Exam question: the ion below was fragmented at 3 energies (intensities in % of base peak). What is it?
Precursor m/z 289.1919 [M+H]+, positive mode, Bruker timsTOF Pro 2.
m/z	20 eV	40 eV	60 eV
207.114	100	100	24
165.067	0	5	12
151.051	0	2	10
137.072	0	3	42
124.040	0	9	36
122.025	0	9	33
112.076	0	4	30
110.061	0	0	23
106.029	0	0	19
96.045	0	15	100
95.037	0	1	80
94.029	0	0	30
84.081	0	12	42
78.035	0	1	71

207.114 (C11H15N2O2+) is most intense at low collision energy but is overtaken by 96.045 (C5H6NO+) at high collision energy.
Q: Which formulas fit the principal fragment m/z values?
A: 207.114 C11H15N2O2+; 165.067 C8H9N2O2+; 151.051 C7H7N2O2+; 137.072 C7H9N2O+; 124.040 C6H6NO2+; 122.025 C6H4NO2+; 112.076 C6H10NO+; 110.061 C6H8NO+
Q: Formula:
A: C17H24N2O2
Q: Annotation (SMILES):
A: n1ccc(C(=O)N2CCCC2C)cc1OC1CCCCC1
